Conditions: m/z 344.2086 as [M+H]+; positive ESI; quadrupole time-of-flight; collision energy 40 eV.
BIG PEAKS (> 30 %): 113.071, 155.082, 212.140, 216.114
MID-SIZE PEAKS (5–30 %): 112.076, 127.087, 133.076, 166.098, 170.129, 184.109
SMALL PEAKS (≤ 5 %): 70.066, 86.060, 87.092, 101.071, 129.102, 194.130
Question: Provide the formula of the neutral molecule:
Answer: C18H25N5O2
Question: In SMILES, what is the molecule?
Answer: c1cccc2nc(C)n(CCCNC(=O)N3CCN(C(C)=O)CC3)c12
